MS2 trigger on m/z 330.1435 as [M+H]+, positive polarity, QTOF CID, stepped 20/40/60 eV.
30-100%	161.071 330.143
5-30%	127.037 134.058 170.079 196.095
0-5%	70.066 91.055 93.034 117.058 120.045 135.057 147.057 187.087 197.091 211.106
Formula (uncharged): C15H18F3N3O2. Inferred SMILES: FC(F)(F)COCCN1CCN(c2nc3ccccc3o2)CC1.
